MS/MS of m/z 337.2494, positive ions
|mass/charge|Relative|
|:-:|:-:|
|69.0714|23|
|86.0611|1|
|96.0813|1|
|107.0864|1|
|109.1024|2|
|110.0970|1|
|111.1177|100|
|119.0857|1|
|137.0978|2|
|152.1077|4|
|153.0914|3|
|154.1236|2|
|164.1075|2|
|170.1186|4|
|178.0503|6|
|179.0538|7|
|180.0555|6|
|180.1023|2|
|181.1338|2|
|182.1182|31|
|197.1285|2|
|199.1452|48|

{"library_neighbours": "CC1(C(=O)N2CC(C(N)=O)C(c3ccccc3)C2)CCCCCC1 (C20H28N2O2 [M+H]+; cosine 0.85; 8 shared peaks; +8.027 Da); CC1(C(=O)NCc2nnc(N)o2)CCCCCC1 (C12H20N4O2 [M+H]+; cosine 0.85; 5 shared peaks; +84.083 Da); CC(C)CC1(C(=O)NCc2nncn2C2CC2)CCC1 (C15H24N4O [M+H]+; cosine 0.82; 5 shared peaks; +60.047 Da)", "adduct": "[M+H]+", "neutral_mass": "336.2413", "formula": "C19H32N2O3", "name": "(2R,3S)-2-[1-(1-methylcycloheptanecarbonyl)piperidin-4-yl]oxolane-3-carboxamide", "smiles": "CC1(C(=O)N2CCC(C3OCCC3C(N)=O)CC2)CCCCCC1", "instrument": "Bruker timsTOF Pro 2", "collision_energy": "40 eV", "ccs": "183.5"}
